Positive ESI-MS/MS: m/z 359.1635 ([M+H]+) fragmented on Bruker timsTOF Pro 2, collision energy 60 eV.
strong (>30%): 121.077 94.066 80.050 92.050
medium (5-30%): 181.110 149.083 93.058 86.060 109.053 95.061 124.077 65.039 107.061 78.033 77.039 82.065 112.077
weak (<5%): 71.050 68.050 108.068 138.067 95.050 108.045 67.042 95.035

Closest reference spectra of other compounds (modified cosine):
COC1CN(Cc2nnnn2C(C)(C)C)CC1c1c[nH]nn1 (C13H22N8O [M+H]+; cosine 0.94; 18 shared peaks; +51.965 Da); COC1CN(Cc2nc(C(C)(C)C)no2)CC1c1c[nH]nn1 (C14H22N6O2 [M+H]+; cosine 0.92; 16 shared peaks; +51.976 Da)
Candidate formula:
C17H19FN6O2
MS2 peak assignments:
94.066 C6H8N+; 92.050 C6H6N+; 86.060 C4H8NO+; 80.050 C5H6N+; 78.033 C5H4N+
Detected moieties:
methoxy; tertiary amine; benzene ring; pyrrolidine; aryl fluoride
Canonical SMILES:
COC1CN(Cc2nc(Cc3cccc(F)c3)no2)CC1c1c[nH]nn1
